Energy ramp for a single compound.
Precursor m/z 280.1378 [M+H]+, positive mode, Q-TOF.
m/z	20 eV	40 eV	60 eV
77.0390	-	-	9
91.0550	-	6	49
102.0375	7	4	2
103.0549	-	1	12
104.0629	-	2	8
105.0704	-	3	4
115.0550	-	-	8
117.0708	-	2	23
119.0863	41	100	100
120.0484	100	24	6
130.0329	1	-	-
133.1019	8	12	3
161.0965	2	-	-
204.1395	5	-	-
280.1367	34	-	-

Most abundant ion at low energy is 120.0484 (C4H10NOS+); at high energy it is 119.0863 (C9H11+).
From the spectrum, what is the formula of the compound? C15H21NO2S
Assigned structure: Cc1ccc(CCC(=O)N2CCS(=O)CC2)c(C)c1
